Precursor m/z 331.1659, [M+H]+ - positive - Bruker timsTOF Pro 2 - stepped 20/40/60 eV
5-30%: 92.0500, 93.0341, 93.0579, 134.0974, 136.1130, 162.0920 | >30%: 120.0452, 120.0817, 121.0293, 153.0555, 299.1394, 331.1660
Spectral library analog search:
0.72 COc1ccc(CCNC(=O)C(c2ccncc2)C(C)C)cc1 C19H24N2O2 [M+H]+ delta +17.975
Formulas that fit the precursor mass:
C18H22N2O4 (+2.0 ppm), C9H27N6O3PS (-5.1 ppm), C14H28ClFO5 (-7.0 ppm), C16H21F3N2O2 (+9.4 ppm); 47 CHNOPSFCl formulas within 10 ppm
Suggest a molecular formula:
C18H22N2O4
Which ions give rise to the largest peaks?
299.1394 C17H19N2O3+; 153.0555 C8H9O3+; 121.0293 C7H5O2+; 120.0817 C8H10N+; 120.0452 C7H6NO+
Identify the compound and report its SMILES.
O=C(NCc1cc(C(=O)OC)c(C)o1)C(c1ccncc1)C(C)C
What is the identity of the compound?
methyl 2-methyl-5-{[3-methyl-2-(pyridin-4-yl)butanamido]methyl}furan-3-carboxylate
